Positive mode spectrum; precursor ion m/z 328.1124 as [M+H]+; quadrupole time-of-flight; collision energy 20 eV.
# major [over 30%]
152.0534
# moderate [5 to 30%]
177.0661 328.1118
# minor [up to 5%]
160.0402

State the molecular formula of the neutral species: C17H17N3O2S
Inferred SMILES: O=C(Cc1noc2ccccc12)NC1(c2nccs2)CCCC1
Title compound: 2-(1,2-benzoxazol-3-yl)-N-[1-(1,3-thiazol-2-yl)cyclopentyl]acetamide
